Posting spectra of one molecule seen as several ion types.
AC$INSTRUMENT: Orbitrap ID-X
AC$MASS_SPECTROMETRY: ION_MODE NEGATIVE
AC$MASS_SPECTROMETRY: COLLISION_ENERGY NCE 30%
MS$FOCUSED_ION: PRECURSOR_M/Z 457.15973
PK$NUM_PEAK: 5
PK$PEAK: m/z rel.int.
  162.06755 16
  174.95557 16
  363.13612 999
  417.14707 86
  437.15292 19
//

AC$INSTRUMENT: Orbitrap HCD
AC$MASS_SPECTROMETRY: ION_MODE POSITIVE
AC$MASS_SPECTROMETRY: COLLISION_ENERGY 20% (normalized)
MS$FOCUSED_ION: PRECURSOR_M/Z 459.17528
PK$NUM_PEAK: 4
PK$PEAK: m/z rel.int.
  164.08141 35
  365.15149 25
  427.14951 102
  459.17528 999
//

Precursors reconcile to 458.1670 from 457.15973 as [M-H]-, 458.1680 from 459.17528 as [M+H]+.
1. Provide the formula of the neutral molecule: C22H21F3N6O2
2. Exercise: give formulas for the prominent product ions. from the [M-H]- precursor, 417.14707 C22H18FN6O2-
3. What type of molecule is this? Benzene and substituted derivatives / Anilides
4. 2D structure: C=CC(=O)Nc1cc(C)ccc1Nc1nc(Nc2cc(OC)ncc2C)ncc1C(F)(F)F
